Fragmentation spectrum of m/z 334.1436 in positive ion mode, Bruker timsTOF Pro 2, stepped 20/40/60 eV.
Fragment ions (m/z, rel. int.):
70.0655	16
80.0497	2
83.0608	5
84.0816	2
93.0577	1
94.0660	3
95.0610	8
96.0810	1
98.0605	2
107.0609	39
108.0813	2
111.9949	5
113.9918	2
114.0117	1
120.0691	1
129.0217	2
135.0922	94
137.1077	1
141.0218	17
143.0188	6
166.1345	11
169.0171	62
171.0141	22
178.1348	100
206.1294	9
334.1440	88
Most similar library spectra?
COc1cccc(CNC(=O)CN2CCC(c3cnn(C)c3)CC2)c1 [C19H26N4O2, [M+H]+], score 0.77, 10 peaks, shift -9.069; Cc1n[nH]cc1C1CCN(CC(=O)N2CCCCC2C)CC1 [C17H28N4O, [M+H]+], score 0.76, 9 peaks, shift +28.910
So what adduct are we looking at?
[M+H]+
Candidate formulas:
C21H19NO3 (-0.5 ppm), C16H20ClN5O (+2.1 ppm), C11H20ClF4N5 (+6.0 ppm), C9H25ClN5O4P (+9.2 ppm); 53 CHNOPSFCl formulas within 10 ppm
Which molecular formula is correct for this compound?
C16H20ClN5O
What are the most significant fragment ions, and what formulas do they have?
206.1294 C11H16N3O+, 169.0171 C7H6ClN2O+, 166.1345 C9H16N3+, 141.0218 C6H6ClN2+, 135.0922 C8H11N2+, 107.0609 C6H7N2+, 95.0610 C5H7N2+, 70.0655 C4H8N+
Which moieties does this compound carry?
amide, tertiary amine, pyridine, piperidine, pyrazole, aryl chloride
Suggested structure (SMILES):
Cn1cc(C2CCN(CC(=O)Nc3ccc(Cl)cn3)CC2)cn1
